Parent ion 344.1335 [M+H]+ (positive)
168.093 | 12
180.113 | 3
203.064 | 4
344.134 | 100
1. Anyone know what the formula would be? C17H18FN5S
2. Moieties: benzene ring, piperazine, thiazole, pyrimidine, aryl fluoride
3. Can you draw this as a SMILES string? Cc1nc(C)c(F)c(N2CCN(c3nc4ccccc4s3)CC2)n1
4. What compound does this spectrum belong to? 2-[4-(5-fluoro-2,6-dimethylpyrimidin-4-yl)piperazin-1-yl]-1,3-benzothiazole
5. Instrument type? Orbitrap ID-X
6. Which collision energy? NCE 20
